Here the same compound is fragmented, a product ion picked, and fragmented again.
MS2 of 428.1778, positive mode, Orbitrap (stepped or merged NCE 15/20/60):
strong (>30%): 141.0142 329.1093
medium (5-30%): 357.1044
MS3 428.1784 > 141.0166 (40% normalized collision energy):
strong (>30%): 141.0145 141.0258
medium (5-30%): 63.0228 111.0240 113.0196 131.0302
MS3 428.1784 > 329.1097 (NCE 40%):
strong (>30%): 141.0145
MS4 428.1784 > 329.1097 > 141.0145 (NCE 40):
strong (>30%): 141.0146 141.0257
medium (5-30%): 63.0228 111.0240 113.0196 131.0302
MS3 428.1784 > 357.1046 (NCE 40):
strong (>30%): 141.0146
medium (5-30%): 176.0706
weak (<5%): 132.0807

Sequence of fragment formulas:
C23H24F2N3O3+ -(C5H9NO)-> C18H15F2N2O2+ -(C11H12N2O)-> C7H3F2O+
C23H24F2N3O3+ -(C4H9N)-> C19H15F2N2O3+
Identify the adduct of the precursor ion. [M+H]+
Elemental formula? C23H23F2N3O3
Candidate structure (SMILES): c1cc(F)c(C(=O)N2Cc3cc(NC(C)=O)ccc3CC2C(=O)N2CCCC2)c(F)c1
Name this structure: N-[2-(2,6-DIFLUOROBENZOYL)-3-(PYRROLIDINE-1-CARBONYL)-1,2,3,4-TETRAHYDROISOQUINOLIN-7-YL]ACETAMIDE
